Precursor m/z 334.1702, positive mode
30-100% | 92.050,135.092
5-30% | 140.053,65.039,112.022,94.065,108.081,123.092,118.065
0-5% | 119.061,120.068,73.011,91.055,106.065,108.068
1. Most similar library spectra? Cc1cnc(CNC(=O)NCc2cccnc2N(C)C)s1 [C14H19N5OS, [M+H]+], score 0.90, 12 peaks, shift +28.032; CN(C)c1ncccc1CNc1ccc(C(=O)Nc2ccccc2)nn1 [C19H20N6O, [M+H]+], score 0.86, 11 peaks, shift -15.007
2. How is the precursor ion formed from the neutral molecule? [M+H]+
3. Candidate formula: C16H23N5OS
4. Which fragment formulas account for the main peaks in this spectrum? 140.053 C7H10NS+, 135.092 C8H11N2+, 92.050 C6H6N+
5. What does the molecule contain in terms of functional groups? urea, pyridine, thiazole
6. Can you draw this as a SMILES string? C(CC)(NC(=O)NCc1cccnc1N(C)C)c1nc(C)cs1
7. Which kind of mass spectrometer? Bruker timsTOF Pro 2
8. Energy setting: 60 eV
9. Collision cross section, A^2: 177.9
